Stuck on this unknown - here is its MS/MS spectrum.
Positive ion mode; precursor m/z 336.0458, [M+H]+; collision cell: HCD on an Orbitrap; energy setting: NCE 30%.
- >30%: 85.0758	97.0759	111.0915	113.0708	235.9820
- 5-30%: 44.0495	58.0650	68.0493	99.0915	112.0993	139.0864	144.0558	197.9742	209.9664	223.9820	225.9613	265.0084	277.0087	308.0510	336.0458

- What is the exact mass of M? 335.0382
- Composition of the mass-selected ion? C13H15BrN5O+
- Main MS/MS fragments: 235.9820 C9H7BrN3+; 113.0708 C5H9N2O+; 111.0915 C6H11N2+; 97.0759 C5H9N2+; 85.0758 C4H9N2+
- Give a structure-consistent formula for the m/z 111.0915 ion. C6H11N2+
- Which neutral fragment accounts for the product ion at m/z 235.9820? C4H8N2O
- Neutral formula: C13H14BrN5O
- What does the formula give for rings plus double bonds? 9
- Which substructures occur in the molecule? lactam; tertiary amine; aniline nitrogen; nitrile; pyridine; piperazine; aryl bromide
- Output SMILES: N1(C2CN(c3ncc(Br)cc3C#N)C2)CCNC(=O)C1
- What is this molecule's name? 5-bromo-2-[3-(3-oxopiperazin-1-yl)azetidin-1-yl]pyridine-3-carbonitrile
